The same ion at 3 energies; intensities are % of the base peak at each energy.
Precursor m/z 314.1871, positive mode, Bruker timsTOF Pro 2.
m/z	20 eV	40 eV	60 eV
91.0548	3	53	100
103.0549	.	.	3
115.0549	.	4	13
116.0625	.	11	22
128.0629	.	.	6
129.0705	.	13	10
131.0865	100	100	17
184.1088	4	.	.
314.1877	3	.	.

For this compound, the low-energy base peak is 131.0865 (C10H11+) and the high-energy base peak is 91.0548 (C7H7+).
- Precursor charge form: [M+H]+
- What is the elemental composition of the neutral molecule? C18H23N3O2
- Can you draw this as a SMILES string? CCc1nnc(C2CN(CC(C)=Cc3ccccc3)CCO2)o1
